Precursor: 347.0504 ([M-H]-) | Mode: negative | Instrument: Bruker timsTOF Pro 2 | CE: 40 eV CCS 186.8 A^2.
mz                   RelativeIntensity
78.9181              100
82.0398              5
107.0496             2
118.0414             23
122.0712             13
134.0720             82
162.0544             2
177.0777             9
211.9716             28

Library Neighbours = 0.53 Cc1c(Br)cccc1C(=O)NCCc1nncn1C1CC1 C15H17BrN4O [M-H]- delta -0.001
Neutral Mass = 348.0586
Formula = C15H17BrN4O
Fragments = 211.9716 C8H7BrNO-; 134.0720 C7H8N3-; 78.9181 Br-
Smiles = Cc1ccc(C(=O)N2CCCCC2c2nc[nH]n2)cc1Br
